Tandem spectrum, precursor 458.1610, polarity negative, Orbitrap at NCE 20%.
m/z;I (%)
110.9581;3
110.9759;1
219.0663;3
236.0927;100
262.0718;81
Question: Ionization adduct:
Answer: [M-H]-
Question: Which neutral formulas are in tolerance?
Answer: C27H25NO6 (+0.2 ppm), C17H34NO9PS (-2.0 ppm), C22H26ClN5O4 (+2.1 ppm), C24H26FNO7 (-2.3 ppm); 107 CHNOPSFCl formulas within 5 ppm
Question: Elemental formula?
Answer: C27H25NO6
Question: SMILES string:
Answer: CC1(C)Oc2ccc(CC(NC(=O)OCC3c4ccccc4-c4ccccc43)C(=O)O)cc2O1
Question: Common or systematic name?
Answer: Fmoc-DOPA(acetonide)-OH
